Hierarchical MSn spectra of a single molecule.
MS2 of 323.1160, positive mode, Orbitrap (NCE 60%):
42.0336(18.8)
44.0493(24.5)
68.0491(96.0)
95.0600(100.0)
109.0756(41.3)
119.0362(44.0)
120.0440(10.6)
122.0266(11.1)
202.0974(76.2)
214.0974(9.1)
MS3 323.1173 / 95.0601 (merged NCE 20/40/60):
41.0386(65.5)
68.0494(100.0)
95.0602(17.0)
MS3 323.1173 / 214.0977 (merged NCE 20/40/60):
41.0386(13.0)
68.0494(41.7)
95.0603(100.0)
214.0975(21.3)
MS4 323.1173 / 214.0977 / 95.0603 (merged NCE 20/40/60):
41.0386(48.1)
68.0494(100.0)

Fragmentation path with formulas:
C14H19N4O3S+, minus C2H7NO2S gives C12H12N3O+
The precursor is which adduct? [M+H]+. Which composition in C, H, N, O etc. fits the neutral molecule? C14H18N4O3S. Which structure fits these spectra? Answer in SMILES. CS(=O)(=O)NCCn1nc(C2CC2)n(-c2ccccc2)c1=O.
